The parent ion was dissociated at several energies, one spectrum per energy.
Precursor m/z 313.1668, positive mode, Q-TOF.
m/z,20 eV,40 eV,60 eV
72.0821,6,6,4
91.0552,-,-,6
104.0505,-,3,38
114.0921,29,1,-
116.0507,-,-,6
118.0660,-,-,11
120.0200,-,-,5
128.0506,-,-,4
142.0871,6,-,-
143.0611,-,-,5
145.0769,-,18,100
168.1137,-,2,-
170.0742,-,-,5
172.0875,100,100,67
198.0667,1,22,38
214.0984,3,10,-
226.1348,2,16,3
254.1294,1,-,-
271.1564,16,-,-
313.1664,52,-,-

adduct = [M+H]+
formula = C17H20N4O2
smiles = CCCC(NC(C)=O)C(=O)Nc1cnc(-c2ccccc2)nc1
